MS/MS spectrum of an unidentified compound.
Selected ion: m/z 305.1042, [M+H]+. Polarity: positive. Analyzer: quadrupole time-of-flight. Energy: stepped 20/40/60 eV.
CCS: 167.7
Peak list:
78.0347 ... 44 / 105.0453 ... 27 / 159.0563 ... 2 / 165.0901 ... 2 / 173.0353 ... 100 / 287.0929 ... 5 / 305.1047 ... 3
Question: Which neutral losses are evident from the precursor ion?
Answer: H2O (water) to 287.0929
Question: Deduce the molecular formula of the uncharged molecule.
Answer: C17H12N4O2
Question: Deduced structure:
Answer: O=C(Nc1cccc2[nH]ccc12)c1cnc2ccccn2c1=O
